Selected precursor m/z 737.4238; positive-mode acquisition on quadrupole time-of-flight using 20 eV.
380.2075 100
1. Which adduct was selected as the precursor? [2M+Na]+
2. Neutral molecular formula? C19H27N5O2
3. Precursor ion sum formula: C38H54N10NaO4+
